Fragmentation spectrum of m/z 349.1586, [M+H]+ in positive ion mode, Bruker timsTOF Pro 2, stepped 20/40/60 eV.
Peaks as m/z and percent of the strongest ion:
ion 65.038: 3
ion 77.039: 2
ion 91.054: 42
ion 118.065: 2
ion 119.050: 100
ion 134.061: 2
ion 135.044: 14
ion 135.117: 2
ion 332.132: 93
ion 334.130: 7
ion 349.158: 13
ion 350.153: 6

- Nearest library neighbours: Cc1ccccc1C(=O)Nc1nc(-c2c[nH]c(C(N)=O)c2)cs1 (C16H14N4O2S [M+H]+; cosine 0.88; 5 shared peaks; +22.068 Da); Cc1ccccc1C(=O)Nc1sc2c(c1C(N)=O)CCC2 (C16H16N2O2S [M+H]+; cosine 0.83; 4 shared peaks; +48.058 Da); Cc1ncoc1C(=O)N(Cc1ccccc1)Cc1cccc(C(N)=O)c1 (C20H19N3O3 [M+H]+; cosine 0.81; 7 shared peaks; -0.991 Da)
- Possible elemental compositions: C18H24N2O3S (+1.6 ppm), C16H26F2N2S2 (+2.2 ppm), C11H25FN2O9 (-8.9 ppm); 68 CHNOPSFCl formulas within 10 ppm
- What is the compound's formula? C18H24N2O3S
- Note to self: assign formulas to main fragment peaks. 332.132 C18H22NO3S+, 119.050 C8H7O+, 91.054 C7H7+
- Enter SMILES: CC1(C)C2CCC13CS(=O)(=O)N(Cc1cccc(C(N)=O)c1)C3C2
